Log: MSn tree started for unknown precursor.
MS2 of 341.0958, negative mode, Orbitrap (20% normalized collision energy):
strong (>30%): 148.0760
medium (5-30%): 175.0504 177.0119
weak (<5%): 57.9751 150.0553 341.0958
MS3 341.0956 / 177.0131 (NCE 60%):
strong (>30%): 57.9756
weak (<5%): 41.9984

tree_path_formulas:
C18H17N2O3S-, minus C10H12O2 gives C8H5N2OS-
Q: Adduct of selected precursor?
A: [M-H]-
Q: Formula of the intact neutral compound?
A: C18H18N2O3S
Q: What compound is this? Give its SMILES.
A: COC(=O)c1ccccc1NC(=S)NC(=O)CCc1ccccc1
